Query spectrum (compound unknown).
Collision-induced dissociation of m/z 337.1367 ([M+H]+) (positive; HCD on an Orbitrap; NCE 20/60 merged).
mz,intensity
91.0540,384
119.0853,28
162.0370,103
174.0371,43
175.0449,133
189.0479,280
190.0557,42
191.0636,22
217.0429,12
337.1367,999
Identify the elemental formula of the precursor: C20H21N2OS+
From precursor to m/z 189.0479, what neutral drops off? C10H12O
Which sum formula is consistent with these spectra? C20H20N2OS
SMILES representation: CCC(C(=O)NCc1ccnc(-c2cccs2)c1)c1ccccc1
